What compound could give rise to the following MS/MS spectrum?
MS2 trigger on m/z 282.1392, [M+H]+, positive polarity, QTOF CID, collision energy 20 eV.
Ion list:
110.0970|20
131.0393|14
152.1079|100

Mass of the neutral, [M+H]+ basis: 282.1392 - 1.0073 = 281.1319 Da
formula_candidates=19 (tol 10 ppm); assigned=C12H19N5OS; error=+3.2 ppm; rdbe=6
Observed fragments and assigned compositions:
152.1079 C9H14NO+, loss of C3H6N4S
131.0393 C3H7N4S+, loss of C9H13NO
110.0970 C7H12N+, loss of C5H8N4OS
Substructure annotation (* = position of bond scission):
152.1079 *C(C)c1ncc(C(C)(C)C)o1
131.0393 *Sc1nnc(N)n1C
Annotated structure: 5-{[1-(5-tert-butyl-1,3-oxazol-2-yl)ethyl]sulfanyl}-4-methyl-4H-1,2,4-triazol-3-amine (C12H19N5OS), CC(Sc1nnc(N)n1C)c1ncc(C(C)(C)C)o1
